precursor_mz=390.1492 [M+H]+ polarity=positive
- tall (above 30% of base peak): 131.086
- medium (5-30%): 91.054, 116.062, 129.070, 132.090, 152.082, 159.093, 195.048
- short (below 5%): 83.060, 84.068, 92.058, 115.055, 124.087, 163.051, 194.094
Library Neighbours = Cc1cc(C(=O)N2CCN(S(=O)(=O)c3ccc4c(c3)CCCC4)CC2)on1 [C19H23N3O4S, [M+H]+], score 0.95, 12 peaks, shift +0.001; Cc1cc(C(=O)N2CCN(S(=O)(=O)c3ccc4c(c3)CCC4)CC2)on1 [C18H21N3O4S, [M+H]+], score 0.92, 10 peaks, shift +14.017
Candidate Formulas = C15H30F2NO2PS2 (-1.1 ppm), C19H23N3O4S (+2.6 ppm), C9H21F6N7OS (-3.4 ppm), C12H17F6N7O (+5.3 ppm), C13H28ClN3O6S (+8.2 ppm); 110 CHNOPSFCl formulas within 10 ppm
Formula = C19H23N3O4S
Diagnostic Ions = 91.054 = benzyl/tropylium
Smiles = Cc1cc(C(=O)N2CCN(S(=O)(=O)c3ccc4c(c3)CCCC4)CC2)no1
Name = 1-(5-methyl-1,2-oxazole-3-carbonyl)-4-(5,6,7,8-tetrahydronaphthalene-2-sulfonyl)piperazine
Instrument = Bruker timsTOF Pro 2
Collision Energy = 40 eV
Ccs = 194.3
